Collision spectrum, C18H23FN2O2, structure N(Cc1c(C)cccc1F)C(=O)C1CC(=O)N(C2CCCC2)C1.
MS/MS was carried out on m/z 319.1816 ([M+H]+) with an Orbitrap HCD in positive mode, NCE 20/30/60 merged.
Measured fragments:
above 30% of base peak: 98.0962	123.0604. 5-30%: 69.0699	103.0544	222.0927	251.1192	319.1816. below 5%: 84.0445	95.0494	112.0393	127.0500	141.0658.
